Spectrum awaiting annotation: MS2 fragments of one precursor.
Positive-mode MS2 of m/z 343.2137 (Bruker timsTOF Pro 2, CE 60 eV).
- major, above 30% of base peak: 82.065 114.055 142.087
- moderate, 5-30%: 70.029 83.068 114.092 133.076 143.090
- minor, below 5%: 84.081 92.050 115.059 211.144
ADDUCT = [M+H]+
NEUTRAL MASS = 342.2056
PRECURSOR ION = C19H27N4O2+
FRAGMENTS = 211.144 C11H19N2O2+, 142.087 C7H12NO2+, 133.076 C8H9N2+, 114.092 C6H12NO+, 114.055 C5H8NO2+, 82.065 C5H8N+, 70.029 C3H4NO+
FORMULA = C19H26N4O2
RDBE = 9
GROUPS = amide, tertiary amine, benzene ring, morpholine, pyrrolidine, imidazole
SMILES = Cn1c(C2CCCN2CCC(=O)N2CCOCC2)nc2ccccc21
